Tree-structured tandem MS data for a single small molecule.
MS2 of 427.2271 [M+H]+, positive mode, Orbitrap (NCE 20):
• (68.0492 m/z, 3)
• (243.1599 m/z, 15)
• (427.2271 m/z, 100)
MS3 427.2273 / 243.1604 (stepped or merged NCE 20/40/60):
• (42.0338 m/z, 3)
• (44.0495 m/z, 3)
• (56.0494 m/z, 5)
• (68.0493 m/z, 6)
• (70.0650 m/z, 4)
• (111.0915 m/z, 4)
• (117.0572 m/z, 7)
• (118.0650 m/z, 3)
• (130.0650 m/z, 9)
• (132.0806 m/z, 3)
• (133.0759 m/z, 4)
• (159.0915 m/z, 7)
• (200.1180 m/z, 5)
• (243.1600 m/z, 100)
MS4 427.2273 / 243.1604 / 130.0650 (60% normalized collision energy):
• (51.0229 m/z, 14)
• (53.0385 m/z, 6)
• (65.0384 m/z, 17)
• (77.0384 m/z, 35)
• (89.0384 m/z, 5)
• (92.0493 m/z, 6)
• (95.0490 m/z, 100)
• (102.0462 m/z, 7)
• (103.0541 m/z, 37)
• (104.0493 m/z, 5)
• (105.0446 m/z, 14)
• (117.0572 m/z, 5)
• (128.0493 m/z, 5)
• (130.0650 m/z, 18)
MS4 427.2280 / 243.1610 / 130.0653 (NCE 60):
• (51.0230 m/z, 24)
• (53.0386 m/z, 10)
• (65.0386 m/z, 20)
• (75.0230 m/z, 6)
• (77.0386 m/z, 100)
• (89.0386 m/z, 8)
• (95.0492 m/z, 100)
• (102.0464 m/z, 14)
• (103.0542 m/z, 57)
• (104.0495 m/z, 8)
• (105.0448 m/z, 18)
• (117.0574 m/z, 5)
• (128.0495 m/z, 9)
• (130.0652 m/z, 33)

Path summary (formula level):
C22H31N6OS+, minus C8H12N2OS gives C14H19N4+
Elemental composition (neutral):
C22H30N6OS
Class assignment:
Organic acids and derivatives > Carboxylic acids and derivatives > Amino acids, peptides, and analogues
Proper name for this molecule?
Teneligliptin
Candidate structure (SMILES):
Cc1cc(N2CCN(C3CNC(C(=O)N4CCSC4)C3)CC2)n(-c2ccccc2)n1
